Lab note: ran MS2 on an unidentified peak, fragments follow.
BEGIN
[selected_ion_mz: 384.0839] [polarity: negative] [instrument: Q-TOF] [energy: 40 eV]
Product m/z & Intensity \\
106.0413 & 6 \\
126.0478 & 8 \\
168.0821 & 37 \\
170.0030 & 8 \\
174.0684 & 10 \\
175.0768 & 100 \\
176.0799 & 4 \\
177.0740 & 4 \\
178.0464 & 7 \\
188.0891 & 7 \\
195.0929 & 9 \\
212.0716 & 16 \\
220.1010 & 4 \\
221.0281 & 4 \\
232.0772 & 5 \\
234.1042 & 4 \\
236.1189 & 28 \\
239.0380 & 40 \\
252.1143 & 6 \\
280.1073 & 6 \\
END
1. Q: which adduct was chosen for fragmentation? [M-H]-
2. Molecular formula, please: C16H17F2N3O4S
3. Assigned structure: Cc1[nH]nc(C(F)F)c1NS(=O)(=O)c1cc(C(=O)O)cc2c1CCCC2
